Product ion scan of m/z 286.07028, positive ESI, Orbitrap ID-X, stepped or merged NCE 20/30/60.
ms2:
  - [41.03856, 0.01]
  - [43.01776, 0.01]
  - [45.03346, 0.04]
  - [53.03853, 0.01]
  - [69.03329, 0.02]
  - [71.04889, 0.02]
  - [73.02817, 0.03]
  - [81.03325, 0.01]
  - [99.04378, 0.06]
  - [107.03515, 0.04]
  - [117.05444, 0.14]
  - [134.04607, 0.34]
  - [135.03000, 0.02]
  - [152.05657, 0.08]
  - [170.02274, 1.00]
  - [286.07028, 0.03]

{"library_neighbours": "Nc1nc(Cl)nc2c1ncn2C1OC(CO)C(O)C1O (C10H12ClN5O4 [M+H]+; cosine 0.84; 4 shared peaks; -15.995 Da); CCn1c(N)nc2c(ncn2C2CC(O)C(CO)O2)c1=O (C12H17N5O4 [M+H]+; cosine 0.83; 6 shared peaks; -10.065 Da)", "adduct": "[M+H]+", "formula": "C10H12ClN5O3", "class": "Purine nucleosides / Purine 2-deoxyribonucleosides", "smiles": "Nc1nc(Cl)nc2c1ncn2C1CC(O)C(CO)O1", "name": "Cladribine"}
